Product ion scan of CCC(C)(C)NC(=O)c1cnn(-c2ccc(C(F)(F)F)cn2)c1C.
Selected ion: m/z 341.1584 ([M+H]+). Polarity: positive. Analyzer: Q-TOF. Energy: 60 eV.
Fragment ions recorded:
{126.0153   11.8 "C6H2F2N+" | 146.0215   100.0 "C6H3F3N+" | 164.0326   5.4 | 185.0450   21.8 | 187.0487   13.2 | 199.0495   8.6 | 213.0276   5.7 | 254.0548   13.8 "C11H7F3N3O+"}
Ion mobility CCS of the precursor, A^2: 181.8
